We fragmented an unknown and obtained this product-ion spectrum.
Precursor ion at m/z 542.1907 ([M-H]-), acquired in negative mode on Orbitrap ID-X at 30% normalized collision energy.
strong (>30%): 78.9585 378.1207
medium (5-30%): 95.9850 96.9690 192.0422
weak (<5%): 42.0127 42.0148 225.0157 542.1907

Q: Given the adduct [M-H]-, what is the neutral mass? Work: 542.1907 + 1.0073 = 543.1980 Da.
Candidates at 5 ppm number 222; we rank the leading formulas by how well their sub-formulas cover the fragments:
C23H34N3O10P -0.4 ppm, 98%
C26H39ClNO5PS +0.9 ppm, 98%
C17H35FN9O4PS2 +0.9 ppm, 98%
Result: C23H34N3O10P (-0.4 ppm, RDBE 9). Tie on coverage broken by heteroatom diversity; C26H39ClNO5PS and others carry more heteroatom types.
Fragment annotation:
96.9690 H2O4P-, loss of C23H31N3O6; dihydrogen phosphate
95.9850 H3NO3P-, loss of C23H30N2O7
78.9585 O3P-, loss of C23H33N3O7; metaphosphate
Solution: phosphoramidon (C23H34N3O10P), SMILES CC(C)CC(NP(=O)(O)OC1OC(C)C(O)C(O)C1O)C(=O)NC(Cc1c[nH]c2ccccc12)C(=O)O.
Assign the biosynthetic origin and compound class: Amino acids and Peptides; Small peptides; Dipeptides
